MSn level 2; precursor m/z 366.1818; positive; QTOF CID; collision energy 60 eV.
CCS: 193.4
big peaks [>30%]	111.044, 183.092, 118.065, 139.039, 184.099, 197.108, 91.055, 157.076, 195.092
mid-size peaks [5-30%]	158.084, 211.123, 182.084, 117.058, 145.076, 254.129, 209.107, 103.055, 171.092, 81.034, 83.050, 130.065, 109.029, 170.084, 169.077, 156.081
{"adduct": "[M+H]+", "formula": "C21H23N3O3", "precursor_ion": "C21H24N3O3+", "smiles": "COCc1ccc(C(=O)N2CCCCC2c2nc(-c3ccccc3)c[nH]2)o1"}
